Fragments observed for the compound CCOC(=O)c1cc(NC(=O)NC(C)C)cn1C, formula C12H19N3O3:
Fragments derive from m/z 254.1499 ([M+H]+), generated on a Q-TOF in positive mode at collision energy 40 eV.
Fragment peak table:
+++ above 30% of base peak: 123.0557 [C6H7N2O+]
++ 5-30%: 82.0530 [C4H6N2+], 95.0607 [C5H7N2+], 96.0446 [C5H6NO+], 96.0691 [C5H8N2+], 97.0760 [C5H9N2+], 149.0349 [C7H5N2O2+]
+ below 5%: 81.0454 [C4H5N2+], 139.0505 [C6H7N2O2+], 141.0652 [C6H9N2O2+]
CCS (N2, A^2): 162.2
